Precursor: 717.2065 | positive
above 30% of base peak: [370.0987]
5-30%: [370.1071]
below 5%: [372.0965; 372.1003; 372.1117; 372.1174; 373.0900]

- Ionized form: [2M+Na]+
- Determine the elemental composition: C17H18FN3O2S
- Ion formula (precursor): C34H36F2N6NaO4S2+
- MS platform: Bruker timsTOF Pro 2
- Collision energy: 20 eV
- CCS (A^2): 246.1
